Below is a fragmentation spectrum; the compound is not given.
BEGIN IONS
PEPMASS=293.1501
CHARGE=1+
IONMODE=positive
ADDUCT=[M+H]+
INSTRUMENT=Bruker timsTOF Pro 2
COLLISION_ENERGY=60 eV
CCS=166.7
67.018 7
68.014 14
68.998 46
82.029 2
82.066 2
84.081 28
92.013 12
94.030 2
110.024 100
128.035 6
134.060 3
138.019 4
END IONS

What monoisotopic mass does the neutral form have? 292.1423. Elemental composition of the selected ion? C15H21N2O4+. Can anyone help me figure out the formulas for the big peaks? 110.024 C5H4NO2+; 84.081 C5H10N+; 68.014 C3H2NO+. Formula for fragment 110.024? C5H4NO2+. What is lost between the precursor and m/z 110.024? C10H17NO2. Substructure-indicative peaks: 84.081 = tetrahydropyridinium (piperidine type). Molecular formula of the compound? C15H20N2O4. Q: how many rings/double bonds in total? 7. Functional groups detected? amide; phenol; pyridine; piperidine. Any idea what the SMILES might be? O=C(c1cc(O)cc(O)n1)N1CCCC(OCC2CC2)C1.
